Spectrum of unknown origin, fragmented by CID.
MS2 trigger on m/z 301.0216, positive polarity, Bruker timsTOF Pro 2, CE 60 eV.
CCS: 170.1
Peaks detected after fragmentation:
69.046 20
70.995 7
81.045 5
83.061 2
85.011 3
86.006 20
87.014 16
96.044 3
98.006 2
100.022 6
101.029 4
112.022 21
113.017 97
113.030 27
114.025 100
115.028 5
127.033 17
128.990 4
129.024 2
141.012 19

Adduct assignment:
[M+H]+
Empirical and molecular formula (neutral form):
C12H10ClFN2O2S
Identify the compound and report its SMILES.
Cc1ncsc1NC(=O)COc1ccc(F)c(Cl)c1
